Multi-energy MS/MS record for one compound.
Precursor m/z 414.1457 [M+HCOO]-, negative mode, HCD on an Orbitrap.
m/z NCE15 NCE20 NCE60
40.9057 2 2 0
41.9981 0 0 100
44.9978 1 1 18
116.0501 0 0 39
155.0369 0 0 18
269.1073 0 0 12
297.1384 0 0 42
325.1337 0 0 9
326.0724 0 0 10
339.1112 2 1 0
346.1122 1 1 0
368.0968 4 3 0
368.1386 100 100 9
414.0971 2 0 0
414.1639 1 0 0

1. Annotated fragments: 297.1384 C21H17N2-, 269.1073 C19H13N2-, 155.0369 C10H5NO-, 116.0501 C8H6N-, 41.9981 CNO-
2. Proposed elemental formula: C23H19N3O2
3. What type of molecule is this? Organoheterocyclic compounds > Indoles and derivatives > Indoles
4. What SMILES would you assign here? O=C1NC(=O)C(c2cn3c4c(cccc24)CCC3)C1c1c[nH]c2ccccc12
5. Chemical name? Tivantinib
